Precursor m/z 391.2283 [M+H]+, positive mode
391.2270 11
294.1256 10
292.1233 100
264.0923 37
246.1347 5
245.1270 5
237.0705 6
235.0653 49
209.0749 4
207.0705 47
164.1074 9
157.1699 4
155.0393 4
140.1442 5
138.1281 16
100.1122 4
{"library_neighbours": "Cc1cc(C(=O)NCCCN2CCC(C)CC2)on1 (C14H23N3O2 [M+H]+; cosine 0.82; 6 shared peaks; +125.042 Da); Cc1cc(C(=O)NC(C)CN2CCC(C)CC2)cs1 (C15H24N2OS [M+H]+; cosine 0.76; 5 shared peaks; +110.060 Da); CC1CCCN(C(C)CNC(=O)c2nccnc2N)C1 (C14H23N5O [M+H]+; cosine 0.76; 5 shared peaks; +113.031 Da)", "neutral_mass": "390.2202", "formula": "C19H30N6OS", "fragments": "292.1233 C13H18N5OS+; 235.0653 C10H11N4OS+; 207.0705 C9H11N4S+", "groups": "amide, tertiary amine, thioether, piperidine, pyrimidine", "smiles": "CSc1nc2nc(C)c(CC(=O)NCCCN3CCCCC3C)c(C)n2n1", "instrument": "Bruker timsTOF Pro 2", "collision_energy": "40 eV", "ccs": "194.6"}
